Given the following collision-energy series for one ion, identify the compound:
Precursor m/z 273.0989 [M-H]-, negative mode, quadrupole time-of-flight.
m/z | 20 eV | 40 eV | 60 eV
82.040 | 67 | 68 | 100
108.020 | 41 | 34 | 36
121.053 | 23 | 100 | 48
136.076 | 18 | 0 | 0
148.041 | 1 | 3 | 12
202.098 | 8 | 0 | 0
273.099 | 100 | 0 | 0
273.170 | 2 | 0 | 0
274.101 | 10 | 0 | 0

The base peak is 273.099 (C13H13N4O3-) when the collision energy is low and 82.040 (C3H4N3-) when it is high.
Fragments	148.041 C8H6NO2-; 136.076 C8H10NO-; 108.020 C4H2N3O-; 82.040 C3H4N3-
Formula	C13H14N4O3
Name	N'-(2-methoxy-5-methylphenyl)-N-(1H-pyrazol-3-yl)ethanediamide
Smiles	COc1ccc(C)cc1NC(=O)C(=O)Nc1cc[nH]n1
